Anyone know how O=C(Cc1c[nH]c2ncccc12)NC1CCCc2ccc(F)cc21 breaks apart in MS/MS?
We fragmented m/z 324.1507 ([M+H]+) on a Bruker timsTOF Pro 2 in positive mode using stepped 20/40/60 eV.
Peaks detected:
324.1517 100
176.0823 15
164.0879 2
159.0559 7
149.0766 20
147.0607 2
134.0530 3
131.0610 95
109.0453 14
104.0500 6
Ion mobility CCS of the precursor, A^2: 179.8
